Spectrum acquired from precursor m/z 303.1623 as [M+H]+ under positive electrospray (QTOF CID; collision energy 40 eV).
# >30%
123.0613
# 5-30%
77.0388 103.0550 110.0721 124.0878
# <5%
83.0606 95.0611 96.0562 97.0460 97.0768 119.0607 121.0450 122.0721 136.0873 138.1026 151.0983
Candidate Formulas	C8H21ClF2N8 (+1.5 ppm), C16H19FN4O (+2.4 ppm), C11H19F5N4 (+6.7 ppm), C11H22N6O2S (+8.4 ppm); 23 CHNOPSFCl formulas within 10 ppm
Formula	C16H19FN4O
Precursor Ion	C16H20FN4O+
Fragments	138.1026 C7H12N3+, 123.0613 C8H8F+, 77.0388 C6H5+
Groups	lactam; tertiary amine; benzene ring; piperazine; pyrazole; aryl fluoride
Smiles	Cc1ccc(F)cc1CN1CCN(c2cnn(C)c2)C(=O)C1
